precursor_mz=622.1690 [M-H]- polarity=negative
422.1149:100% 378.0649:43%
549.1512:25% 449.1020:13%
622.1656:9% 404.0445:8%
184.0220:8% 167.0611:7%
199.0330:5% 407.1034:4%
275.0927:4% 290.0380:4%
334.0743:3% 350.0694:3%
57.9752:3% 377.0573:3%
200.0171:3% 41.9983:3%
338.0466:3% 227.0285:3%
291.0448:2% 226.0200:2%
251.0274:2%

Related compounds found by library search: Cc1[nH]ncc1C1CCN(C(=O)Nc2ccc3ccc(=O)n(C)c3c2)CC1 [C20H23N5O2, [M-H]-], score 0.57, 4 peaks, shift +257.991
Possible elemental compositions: C29H27F2N7O5S (+0.1 ppm), C28H34NO13P (-0.8 ppm), C26H39FNO9PS2 (-4.0 ppm); 428 CHNOPSFCl formulas within 5 ppm
Formula: C29H27F2N7O5S
Annotated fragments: 549.1512 C27H23F2N6O3S-
Which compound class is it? N-phenylureas
Which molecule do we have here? Relugolix
Structure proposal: CONC(=O)Nc1ccc(-c2sc3c(c2CN(C)C)c(=O)n(-c2ccc(OC)nn2)c(=O)n3Cc2c(F)cccc2F)cc1
Instrument: Orbitrap ID-X, MSn scans merged into one pseudo-MS2
CE: stepped or merged NCE 20/30/40/60
